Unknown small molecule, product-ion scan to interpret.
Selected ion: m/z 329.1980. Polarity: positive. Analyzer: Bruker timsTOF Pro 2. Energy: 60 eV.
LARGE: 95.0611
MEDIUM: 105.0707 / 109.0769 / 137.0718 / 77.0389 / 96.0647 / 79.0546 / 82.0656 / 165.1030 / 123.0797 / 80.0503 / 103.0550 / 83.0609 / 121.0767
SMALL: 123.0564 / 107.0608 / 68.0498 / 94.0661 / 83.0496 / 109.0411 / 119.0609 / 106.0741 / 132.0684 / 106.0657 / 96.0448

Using [M+H]+, the arithmetic 329.1980 - 1.0073 gives 328.1907 Da for M.
At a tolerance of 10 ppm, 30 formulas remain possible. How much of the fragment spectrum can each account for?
C15H25FN4O3 -1.1 ppm, 96%
C18H24N4O2 +2.4 ppm, 96%
C15H28N4O2S -7.8 ppm, 96%
Rather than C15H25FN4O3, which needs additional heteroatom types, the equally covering C18H24N4O2 is selected (+2.4 ppm, RDBE 9).
Subformula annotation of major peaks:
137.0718 C7H9N2O+, loss of C11H16N2O
109.0769 C6H9N2+, loss of C12H16N2O2
105.0707 C8H9+, loss of C10H16N4O2
95.0611 C5H7N2+, loss of C13H18N2O2
77.0389 C6H5+, loss of C12H20N4O2; phenyl
Fragment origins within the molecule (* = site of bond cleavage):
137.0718 *CCOC(*)c1cnn(C)c1
105.0707 *Cc1cccc(C)c1
95.0611 *C(*)c1cnn(C)c1
77.0389 *c1cccc(*)c1
The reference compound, Cc1cccc(CNC(=O)NC2CCCOC2c2cnn(C)c2)c1, has the formula C18H24N4O2.
